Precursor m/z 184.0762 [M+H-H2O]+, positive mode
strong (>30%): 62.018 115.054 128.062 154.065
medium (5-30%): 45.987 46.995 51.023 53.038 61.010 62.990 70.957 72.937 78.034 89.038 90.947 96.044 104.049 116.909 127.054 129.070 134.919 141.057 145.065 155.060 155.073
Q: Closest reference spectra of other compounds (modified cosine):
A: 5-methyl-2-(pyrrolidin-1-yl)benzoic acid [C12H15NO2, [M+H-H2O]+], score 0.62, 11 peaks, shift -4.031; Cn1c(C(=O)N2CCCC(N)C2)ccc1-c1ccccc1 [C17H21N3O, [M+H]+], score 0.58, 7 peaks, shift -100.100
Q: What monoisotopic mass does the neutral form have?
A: 201.0790
Q: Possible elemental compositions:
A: C5H11N7S (-0.9 ppm), C4H13ClFN5O (+1.1 ppm), C7H14F3NS (-2.1 ppm), C12H11NO2 (+2.5 ppm), C9H12FNO3 (-3.1 ppm)
Q: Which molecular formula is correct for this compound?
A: C12H11NO2
Q: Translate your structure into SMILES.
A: c1(-c2ccccc2)c(C(=O)O)ccn1C
Q: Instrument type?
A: Orbitrap ID-X
Q: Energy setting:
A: NCE 60%
